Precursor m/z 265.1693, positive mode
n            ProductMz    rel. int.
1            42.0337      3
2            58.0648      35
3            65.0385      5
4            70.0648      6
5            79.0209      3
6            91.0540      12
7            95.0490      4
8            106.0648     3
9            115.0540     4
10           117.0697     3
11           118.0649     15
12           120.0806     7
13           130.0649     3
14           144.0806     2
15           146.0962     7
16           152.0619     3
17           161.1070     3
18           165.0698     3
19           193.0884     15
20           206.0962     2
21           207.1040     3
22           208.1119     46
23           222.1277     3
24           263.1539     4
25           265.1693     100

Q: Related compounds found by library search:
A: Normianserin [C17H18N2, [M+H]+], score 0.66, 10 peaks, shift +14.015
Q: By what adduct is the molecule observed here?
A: [M+H]+
Q: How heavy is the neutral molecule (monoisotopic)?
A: 264.1626
Q: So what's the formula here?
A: C18H20N2
Q: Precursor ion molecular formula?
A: C18H21N2+
Q: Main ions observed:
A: 208.1119 C15H14N+, 193.0884 C14H11N+, 146.0962 C10H12N+, 120.0806 C8H10N+, 118.0649 C8H8N+, 91.0540 C7H7+, 70.0648 C4H8N+, 58.0648 C3H8N+
Q: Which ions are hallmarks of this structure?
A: 91.0540 = benzyl/tropylium
Q: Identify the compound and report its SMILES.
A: CN1CCN2c3ccccc3Cc3ccccc3C2C1
Q: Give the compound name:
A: mianserin
Q: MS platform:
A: Orbitrap ID-X, MSn scans merged into one pseudo-MS2
Q: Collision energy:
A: stepped or merged NCE 20/40/45/60
